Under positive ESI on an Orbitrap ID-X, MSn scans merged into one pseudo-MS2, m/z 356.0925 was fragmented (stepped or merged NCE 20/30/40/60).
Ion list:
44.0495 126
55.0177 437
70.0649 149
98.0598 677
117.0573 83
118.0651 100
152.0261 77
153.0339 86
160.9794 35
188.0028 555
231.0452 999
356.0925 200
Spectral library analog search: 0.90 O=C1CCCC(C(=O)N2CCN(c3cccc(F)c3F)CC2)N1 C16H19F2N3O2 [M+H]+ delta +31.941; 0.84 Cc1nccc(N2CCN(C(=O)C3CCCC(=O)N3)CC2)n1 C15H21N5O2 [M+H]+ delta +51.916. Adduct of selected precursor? [M+H]+. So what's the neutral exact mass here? 355.0854. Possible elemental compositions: C16H19Cl2N3O2 (-0.6 ppm), C14H14F5NO4 (+2.6 ppm), C12H19F6NS2 (-3.1 ppm); 52 CHNOPSFCl formulas within 5 ppm. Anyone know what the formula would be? C16H19Cl2N3O2. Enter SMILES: C1CCC(=O)NC1C(=O)N1CCN(c2c(Cl)cccc2Cl)CC1.
